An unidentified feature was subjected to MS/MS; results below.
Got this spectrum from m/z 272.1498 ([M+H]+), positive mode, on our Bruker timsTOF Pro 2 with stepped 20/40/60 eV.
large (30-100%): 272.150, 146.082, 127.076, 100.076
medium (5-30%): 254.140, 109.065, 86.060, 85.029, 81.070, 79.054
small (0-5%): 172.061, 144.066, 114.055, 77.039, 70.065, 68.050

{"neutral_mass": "271.1420", "precursor_ion": "C13H22NO5+", "fragments": "146.082 C6H12NO3+; 127.076 C7H11O2+; 100.076 C5H10NO+; 85.029 C4H5O2+; 81.070 C6H9+", "diagnostic_ions": "70.065 = pyrrolinium (proline/pyrrolidine immonium)", "formula": "C13H21NO5", "rdbe": "4", "groups": "carboxylic acid; amide; methoxy; pyrrolidine", "smiles": "COC1(C(=O)O)CCN(C(=O)CCC2CCCO2)C1"}
